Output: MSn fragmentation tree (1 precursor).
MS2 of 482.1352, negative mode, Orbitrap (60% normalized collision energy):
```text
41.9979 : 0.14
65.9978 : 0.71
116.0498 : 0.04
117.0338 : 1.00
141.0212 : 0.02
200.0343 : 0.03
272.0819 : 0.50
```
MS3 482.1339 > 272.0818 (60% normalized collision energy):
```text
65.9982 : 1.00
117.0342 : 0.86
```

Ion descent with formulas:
C27H20N3O6- -(C10H10O5)-> C17H10N3O-
1. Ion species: [M-H]-
2. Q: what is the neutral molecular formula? C27H21N3O6
3. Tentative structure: c1(C(=O)OC)ccc(C(=O)OC)c(NC(=O)c2c(-c3ccccc3)c(-c3ccccc3)n[nH]c2=O)c1
